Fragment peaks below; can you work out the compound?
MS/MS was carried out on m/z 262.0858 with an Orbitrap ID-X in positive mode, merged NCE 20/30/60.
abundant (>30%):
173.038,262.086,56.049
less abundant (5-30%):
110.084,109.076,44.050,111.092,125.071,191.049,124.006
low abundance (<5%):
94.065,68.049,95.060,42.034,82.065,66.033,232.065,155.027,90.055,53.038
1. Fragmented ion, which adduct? [M+H]+
2. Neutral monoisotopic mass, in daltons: 261.0783
3. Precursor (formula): C9H16N3O4S+
4. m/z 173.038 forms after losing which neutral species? C3H7NO2
5. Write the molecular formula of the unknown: C9H15N3O4S
6. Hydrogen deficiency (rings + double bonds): 4
7. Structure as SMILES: n1c(C)c(S(=O)(=O)N(C)CC(=O)O)c(C)n1C
